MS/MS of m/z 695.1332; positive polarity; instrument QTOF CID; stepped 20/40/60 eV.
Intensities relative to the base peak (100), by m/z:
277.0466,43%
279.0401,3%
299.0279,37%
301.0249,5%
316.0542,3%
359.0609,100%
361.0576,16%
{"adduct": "[2M+Na]+", "neutral_mass": "336.0715", "formula": "C14H16N4O2S2", "smiles": "CC(Sc1ncnc2sc3c(c12)CCCC3)C(=O)NC(N)=O"}
